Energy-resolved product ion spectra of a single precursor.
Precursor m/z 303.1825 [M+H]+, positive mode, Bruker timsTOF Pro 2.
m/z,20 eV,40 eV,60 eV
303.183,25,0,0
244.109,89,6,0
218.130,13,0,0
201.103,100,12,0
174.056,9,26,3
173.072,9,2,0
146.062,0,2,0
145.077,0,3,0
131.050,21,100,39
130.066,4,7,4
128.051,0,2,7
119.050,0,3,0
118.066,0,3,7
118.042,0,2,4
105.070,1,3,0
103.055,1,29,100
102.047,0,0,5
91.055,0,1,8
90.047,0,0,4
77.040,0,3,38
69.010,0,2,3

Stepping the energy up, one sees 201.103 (C12H13N2O+) lose its lead to 103.055 (C8H7+).
{"fragments": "244.109 C13H14N3O2+, 218.130 C12H16N3O+, 201.103 C12H13N2O+, 131.050 C9H7O+, 103.055 C8H7+, 77.040 C6H5+", "formula": "C16H22N4O2", "smiles": "CCc1noc(-c2ccc(CCNC(=O)NC(C)C)cc2)n1"}
